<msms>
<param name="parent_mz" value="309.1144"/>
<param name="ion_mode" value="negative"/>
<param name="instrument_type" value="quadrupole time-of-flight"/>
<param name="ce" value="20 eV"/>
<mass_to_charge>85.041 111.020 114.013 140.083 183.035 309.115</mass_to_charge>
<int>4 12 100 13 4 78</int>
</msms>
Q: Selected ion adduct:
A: [M-H]-
Q: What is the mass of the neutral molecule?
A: 310.1212
Q: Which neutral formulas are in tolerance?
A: C12H18N6O2S (+1.6 ppm), C11H20ClFN4O3 (+2.8 ppm), C14H16F2N4O2 (-7.9 ppm); 42 CHNOPSFCl formulas within 10 ppm
Q: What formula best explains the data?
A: C12H18N6O2S
Q: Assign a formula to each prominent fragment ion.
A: 183.035 C6H7N4OS-; 114.013 C3H4N3S-; 85.041 C3H5N2O-
Q: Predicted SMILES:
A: Cc1nnc(NC(=O)NC(C)c2nc(C(C)(C)C)no2)s1
Q: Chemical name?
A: 1-[1-(3-tert-butyl-1,2,4-oxadiazol-5-yl)ethyl]-3-(5-methyl-1,3,4-thiadiazol-2-yl)urea
